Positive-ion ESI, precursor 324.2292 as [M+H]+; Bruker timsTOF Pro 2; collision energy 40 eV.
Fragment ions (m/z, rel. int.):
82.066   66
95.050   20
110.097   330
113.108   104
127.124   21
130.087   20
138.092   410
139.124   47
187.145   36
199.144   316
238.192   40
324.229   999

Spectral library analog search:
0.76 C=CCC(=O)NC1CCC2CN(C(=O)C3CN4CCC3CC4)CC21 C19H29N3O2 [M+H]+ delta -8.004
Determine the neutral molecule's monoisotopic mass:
323.2209
Formula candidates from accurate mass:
C16H34ClNO3 (-2.5 ppm), C17H29N3O3 (+3.2 ppm), C15H31F2N3S (+3.9 ppm), C10H26FN9O2 (+8.0 ppm); 15 CHNOPSFCl formulas within 10 ppm
Which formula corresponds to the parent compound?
C17H29N3O3
Note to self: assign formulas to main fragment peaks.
199.144 C10H19N2O2+, 138.092 C8H12NO+, 113.108 C6H13N2+, 110.097 C7H12N+, 82.066 C5H8N+
Ring/double-bond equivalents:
5
Putative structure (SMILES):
COC(C)C(=O)N1CCN(C(=O)C2CN3CCC2CC3)CC1C
